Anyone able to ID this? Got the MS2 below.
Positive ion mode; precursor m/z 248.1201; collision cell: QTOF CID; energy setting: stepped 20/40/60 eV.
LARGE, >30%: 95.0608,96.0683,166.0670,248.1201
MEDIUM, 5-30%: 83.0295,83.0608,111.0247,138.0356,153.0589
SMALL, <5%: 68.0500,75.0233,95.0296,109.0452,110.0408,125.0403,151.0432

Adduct [M+H]+ -> M = 248.1201 - 1.0073 = 247.1128 Da
Mass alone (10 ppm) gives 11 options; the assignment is C13H14FN3O, error +3.0 ppm, RDBE 8.
Assign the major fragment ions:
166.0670 C9H9FNO+, loss of C4H6N2
138.0356 C7H5FNO+, loss of C6H10N2
111.0247 C6H4FO+, loss of C7H11N3
96.0683 C5H8N2+, loss of C8H7FNO
95.0608 C5H7N2+, loss of C8H8FNO
83.0608 C4H7N2+, loss of C9H8FNO
83.0295 C5H4F+, loss of C8H11N3O
Substructures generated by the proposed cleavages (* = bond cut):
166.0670 *CN1CCOc2ccc(F)cc21
111.0247 *Oc1ccc(F)cc1*
96.0683 *Cc1ccnn1C
95.0608 *Cc1ccnn1C
This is 6-fluoro-4-[(1-methyl-1H-pyrazol-5-yl)methyl]-3,4-dihydro-2H-1,4-benzoxazine (C13H14FN3O): Cn1nccc1CN1CCOc2ccc(F)cc21
